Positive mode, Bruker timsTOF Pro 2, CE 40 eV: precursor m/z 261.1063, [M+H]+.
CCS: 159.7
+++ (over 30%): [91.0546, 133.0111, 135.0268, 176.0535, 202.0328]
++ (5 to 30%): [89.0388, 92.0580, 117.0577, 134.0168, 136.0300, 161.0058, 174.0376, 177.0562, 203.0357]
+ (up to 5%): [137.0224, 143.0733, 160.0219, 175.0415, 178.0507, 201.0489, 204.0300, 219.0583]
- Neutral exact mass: 260.0983
- Formula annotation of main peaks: 202.0328 C11H8NOS+, 176.0535 C10H10NS+, 174.0376 C10H8NS+
- The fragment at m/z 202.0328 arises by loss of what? C3H9N
- Neutral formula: C14H16N2OS
- Deduced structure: Cc1nc(-c2ccccc2)c(C(=O)NC(C)C)s1
